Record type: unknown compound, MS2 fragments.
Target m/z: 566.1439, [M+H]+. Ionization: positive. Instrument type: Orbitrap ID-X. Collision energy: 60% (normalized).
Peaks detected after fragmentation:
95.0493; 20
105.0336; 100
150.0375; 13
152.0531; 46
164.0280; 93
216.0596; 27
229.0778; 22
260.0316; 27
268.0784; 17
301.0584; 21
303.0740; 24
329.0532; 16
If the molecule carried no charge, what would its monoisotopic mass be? 565.1355. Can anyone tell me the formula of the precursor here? C29H24N7O2S2+. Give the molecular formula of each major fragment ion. 303.0740 C14H15N4S2+, 216.0596 C11H10N3S+, 164.0280 C7H6N3S+, 152.0531 C8H10NS+, 105.0336 C7H5O+. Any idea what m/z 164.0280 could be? C7H6N3S+. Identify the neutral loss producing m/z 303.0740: C15H9N3O2. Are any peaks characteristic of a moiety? 105.0336 = benzoyl. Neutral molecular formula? C29H23N7O2S2. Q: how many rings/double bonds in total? 22. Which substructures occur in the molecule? amide, ketone, benzene ring, piperidine, thiophene, imidazole, thiazole. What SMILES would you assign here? O=C(c1ccccc1)c1ccc2nc(NC(=O)c3csc(C4CCN(c5ncnc6ccsc56)CC4)n3)[nH]c2c1.
